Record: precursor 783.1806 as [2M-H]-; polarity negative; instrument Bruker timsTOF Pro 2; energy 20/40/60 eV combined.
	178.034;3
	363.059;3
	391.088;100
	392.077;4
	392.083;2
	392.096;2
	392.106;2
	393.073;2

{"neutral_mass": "392.0943", "formula": "C20H16N4O3S", "smiles": "c1cc(NC(=O)c2ccc3c(c2)NC(=O)CCS3)ccc1Oc1cnccn1"}
